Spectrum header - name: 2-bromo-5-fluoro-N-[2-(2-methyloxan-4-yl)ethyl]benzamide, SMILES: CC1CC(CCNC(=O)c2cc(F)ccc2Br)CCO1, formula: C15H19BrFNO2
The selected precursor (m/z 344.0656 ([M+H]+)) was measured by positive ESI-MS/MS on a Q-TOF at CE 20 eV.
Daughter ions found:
67.0554 5 C5H7+
81.0706 2 C6H9+
83.0852 4 C6H11+
109.1015 100 C8H13+
200.9347 49 C7H3BrFO+
217.9617 28 C7H6BrFNO+
229.9626 12 C8H6BrFNO+
243.9780 6 C9H8BrFNO+
314.0560 4 C14H18BrFNO+
326.0498 6
344.0638 16 C15H20BrFNO2+
CCS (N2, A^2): 167.1
